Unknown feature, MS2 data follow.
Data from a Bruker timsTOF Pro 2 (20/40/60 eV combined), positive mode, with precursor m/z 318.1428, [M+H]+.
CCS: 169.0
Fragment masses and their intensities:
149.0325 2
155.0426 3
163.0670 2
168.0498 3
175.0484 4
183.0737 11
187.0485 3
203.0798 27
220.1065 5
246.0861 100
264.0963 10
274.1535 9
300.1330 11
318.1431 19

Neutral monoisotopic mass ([M+H]+): 318.1428 - 1.0073 = 317.1355 Da
38 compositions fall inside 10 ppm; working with C14H18F3N3O2 (+1.3 ppm; RDBE 6).
Working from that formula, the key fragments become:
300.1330 C14H17F3N3O+, loss of water (H2O)
274.1535 C13H19F3N3+, loss of carbon dioxide (CO2)
264.0963 C10H13F3N3O2+, loss of C4H6
246.0861 C10H11F3N3O+, loss of C4H8O
203.0798 C9H10F3N2+, loss of C5H9NO2
Compound: O=C(OCC1CC1)N1CCC(c2ncc(C(F)(F)F)[nH]2)CC1; Formula: C14H18F3N3O2
